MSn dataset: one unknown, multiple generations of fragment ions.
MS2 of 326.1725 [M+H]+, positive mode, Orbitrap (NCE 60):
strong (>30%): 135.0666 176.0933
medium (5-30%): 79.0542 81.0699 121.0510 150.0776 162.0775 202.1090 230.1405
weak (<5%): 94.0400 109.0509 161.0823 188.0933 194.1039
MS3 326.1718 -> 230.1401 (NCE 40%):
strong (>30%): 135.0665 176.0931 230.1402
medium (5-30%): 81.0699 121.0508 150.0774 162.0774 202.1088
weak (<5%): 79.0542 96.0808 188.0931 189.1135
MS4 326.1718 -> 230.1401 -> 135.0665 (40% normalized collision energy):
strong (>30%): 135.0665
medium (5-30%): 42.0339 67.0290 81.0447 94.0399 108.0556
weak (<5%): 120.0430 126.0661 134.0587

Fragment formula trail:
C16H20N7O+ -(C4H4N2O)-> C12H16N5+ -(C6H9N)-> C6H7N4+
1. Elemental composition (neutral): C16H19N7O
2. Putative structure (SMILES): Cc1nnc2c(N3CCCC(COc4ncccn4)C3)nccn12
